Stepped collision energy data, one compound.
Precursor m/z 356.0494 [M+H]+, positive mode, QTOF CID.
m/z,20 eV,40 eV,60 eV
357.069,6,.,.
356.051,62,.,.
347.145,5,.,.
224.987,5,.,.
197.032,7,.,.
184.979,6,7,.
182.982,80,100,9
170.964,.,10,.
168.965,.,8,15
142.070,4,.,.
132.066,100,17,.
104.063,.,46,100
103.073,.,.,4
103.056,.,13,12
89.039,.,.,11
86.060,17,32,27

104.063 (C8H8+) becomes the base peak at high energy, while 132.066 (C5H10NO3+) holds that role at low energy.
- Which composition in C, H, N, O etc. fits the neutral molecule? C15H18BrNO4
- Please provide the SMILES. C(C(=O)N1CCOC(C(=O)O)C1)C(C)c1ccccc1Br
